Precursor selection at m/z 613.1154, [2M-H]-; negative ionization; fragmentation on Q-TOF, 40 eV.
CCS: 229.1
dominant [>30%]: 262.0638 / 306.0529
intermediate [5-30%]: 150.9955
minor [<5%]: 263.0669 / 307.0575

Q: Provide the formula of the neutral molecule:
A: C15H14ClNO4
Q: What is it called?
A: 1-(5-chloro-1-benzofuran-2-carbonyl)piperidine-3-carboxylic acid
Q: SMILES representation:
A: O=C(O)C1CCCN(C(=O)c2cc3cc(Cl)ccc3o2)C1
